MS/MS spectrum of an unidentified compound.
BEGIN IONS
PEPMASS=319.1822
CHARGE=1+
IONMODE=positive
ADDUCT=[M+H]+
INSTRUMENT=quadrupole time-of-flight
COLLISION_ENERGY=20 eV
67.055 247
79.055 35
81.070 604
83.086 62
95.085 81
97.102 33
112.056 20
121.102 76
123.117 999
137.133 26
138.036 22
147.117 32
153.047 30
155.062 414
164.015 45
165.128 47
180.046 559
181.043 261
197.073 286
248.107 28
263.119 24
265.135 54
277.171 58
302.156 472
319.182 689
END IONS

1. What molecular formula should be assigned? C18H23FN2O2
2. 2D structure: O=C(N)c1cc(NC(=O)CC(C2CCC2)C2CCC2)ccc1F
3. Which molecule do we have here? 5-(3,3-dicyclobutylpropanamido)-2-fluorobenzamide
